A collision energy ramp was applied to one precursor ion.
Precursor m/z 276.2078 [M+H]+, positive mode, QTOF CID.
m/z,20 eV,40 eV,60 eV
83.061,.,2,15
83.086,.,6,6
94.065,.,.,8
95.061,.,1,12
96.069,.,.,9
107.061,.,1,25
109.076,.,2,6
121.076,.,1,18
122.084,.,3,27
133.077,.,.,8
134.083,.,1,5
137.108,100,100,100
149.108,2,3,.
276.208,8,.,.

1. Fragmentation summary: 137.108 C8H13N2+; 122.084 C7H10N2+; 121.076 C7H9N2+; 107.061 C6H7N2+; 95.061 C5H7N2+; 83.061 C4H7N2+
2. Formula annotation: C16H25N3O
3. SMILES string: Cn1ccnc1C1N(C(=O)CC2CCCC2)CC1(C)C
